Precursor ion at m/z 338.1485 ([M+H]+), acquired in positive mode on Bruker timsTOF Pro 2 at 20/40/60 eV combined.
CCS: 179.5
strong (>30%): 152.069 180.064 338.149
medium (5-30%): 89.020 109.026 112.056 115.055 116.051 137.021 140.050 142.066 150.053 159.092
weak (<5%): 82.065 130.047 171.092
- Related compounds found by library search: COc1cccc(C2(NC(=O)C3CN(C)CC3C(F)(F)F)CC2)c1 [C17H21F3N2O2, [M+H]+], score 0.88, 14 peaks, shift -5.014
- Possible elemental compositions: C17H18F3N3O (+3.0 ppm), C15H15N9O (+3.8 ppm), C13H25FN3O2PS (+6.9 ppm), C10H15F4N9 (+7.6 ppm), C9H20FN9O2S (-9.6 ppm); 48 CHNOPSFCl formulas within 10 ppm
- Formula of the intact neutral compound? C17H18F3N3O
- Write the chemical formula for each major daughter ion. 180.064 C7H9F3NO+, 152.069 C6H9F3N+, 115.055 C9H7+
- Tentative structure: CN1CC(C(=O)NC2(c3cccc(C#N)c3)CC2)C(C(F)(F)F)C1
- Compound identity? (3S,4S)-N-[1-(3-cyanophenyl)cyclopropyl]-1-methyl-4-(trifluoromethyl)pyrrolidine-3-carboxamide
